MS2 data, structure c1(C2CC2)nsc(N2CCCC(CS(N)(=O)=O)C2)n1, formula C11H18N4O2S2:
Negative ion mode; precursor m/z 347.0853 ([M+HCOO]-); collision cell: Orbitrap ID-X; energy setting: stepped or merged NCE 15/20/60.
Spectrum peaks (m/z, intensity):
peaks = [
    (61.9701, 20, "NOS-"),
    (63.9619, 7, "O2S-"),
    (64.9697, 4, "HO2S-"),
    (78.9728, 5, "HNO2S-"),
    (79.9807, 45, "H2NO2S-"),
    (301.0798, 100, "C11H17N4O2S2-")
]
